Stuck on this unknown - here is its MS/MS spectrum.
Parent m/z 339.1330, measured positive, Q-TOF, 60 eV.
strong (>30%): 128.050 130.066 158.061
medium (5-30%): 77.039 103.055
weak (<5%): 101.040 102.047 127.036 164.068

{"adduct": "[M+H]+", "neutral_mass": "338.1242", "precursor_ion": "C17H18F3N2O2+", "formula": "C17H17F3N2O2", "smiles": "c12ccccc1cc(C(=O)N1CCCC(O)(C(F)(F)F)CC1)cn2"}
